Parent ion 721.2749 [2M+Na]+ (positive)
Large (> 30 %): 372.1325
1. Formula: C20H19N3O3
2. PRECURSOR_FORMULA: C40H38N6NaO6+
3. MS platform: Bruker timsTOF Pro 2
4. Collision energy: 20/40/60 eV combined
5. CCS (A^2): 248.9
